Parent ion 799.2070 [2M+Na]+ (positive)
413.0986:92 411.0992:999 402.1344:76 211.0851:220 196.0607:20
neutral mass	388.1093
formula	C19H20N2O5S
smiles	O(C)C(=O)c1ccc(S(=O)(=O)N2CCCc3cccc(NC(C)=O)c32)cc1
instrument	Bruker timsTOF Pro 2
collision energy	40 eV
ccs	269.0
